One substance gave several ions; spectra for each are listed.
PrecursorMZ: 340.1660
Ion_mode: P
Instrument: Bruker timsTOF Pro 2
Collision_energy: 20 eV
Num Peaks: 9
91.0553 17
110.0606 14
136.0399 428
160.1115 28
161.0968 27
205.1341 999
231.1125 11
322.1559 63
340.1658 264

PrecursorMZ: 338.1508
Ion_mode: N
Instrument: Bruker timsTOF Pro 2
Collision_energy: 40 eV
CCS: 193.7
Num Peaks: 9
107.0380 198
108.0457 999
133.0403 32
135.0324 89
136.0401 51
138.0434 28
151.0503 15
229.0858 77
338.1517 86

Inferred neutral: 339.1587 from 340.1660 as [M+H]+, 339.1581 from 338.1508 as [M-H]-
- Give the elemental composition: C19H21N3O3
- Top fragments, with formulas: from the [M-H]- precursor, 136.0401 C7H6NO2-; 135.0324 C7H5NO2-; 133.0403 C7H5N2O-; 108.0457 C6H6NO-; 107.0380 C6H5NO-
- Propose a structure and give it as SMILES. Cc1nc(O)ccc1C(=O)NC1CCCN(Cc2ccccc2)C1=O
